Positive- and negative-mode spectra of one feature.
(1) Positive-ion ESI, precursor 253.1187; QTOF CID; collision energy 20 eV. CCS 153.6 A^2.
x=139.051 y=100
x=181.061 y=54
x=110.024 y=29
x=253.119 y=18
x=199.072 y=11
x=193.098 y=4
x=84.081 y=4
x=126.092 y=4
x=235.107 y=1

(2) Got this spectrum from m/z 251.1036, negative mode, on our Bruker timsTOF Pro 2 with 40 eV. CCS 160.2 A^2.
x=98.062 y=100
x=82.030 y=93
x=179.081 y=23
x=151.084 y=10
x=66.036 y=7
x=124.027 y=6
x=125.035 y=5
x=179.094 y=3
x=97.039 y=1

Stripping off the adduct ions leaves 252.1114 from 253.1187 as [M+H]+; 252.1109 from 251.1036 as [M-H]-.
{"formula": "C12H16N2O4", "fragments": "from the [M+H]+ precursor, 199.072 C8H11N2O4+, 193.098 C10H13N2O2+, 181.061 C8H9N2O3+, 139.051 C6H7N2O2+, 110.024 C5H4NO2+", "smiles": "Cc1ocnc1C(=O)N(CCC(=O)O)CC1CC1"}
